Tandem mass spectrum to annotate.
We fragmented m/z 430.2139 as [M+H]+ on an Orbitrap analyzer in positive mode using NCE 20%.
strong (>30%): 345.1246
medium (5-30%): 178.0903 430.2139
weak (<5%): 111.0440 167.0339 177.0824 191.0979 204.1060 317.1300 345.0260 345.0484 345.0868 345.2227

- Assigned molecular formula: C23H28FN3O4
- Best-matching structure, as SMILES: O=C(COc1coc(CN2CCN(c3ccccc3F)CC2)cc1=O)NC1CCCC1
